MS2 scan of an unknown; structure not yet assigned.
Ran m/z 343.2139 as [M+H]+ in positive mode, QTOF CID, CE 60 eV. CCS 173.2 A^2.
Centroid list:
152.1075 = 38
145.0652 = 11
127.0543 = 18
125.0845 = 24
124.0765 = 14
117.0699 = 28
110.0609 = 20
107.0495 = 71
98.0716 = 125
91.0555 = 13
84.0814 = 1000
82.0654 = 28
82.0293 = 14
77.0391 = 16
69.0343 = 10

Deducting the [M+H]+ adduct from the precursor gives 343.2139 - 1.0073 = 342.2066 Da.
formula_candidates=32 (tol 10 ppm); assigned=C19H26N4O2; error=+3.1 ppm; rdbe=9
Proposed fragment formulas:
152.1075 C9H14NO+, loss of C10H13N3O
107.0495 C7H7O+, loss of C12H20N4O
98.0716 C4H8N3+, loss of C15H19NO2
84.0814 C5H10N+, loss of C14H17N3O2; tetrahydropyridinium (piperidine type)
Candidate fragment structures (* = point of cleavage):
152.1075 *CCCC(=O)N1CCCC(*)C1
107.0495 *COc1ccccc1
98.0716 *n1nc(C)nc1C
84.0814 *C1CCCN(*)C1
Taken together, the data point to 1-[3-(3,5-dimethyl-1H-1,2,4-triazol-1-yl)piperidin-1-yl]-4-phenoxybutan-1-one (C19H26N4O2; Cc1nc(C)n(C2CCCN(C(=O)CCCOc3ccccc3)C2)n1).
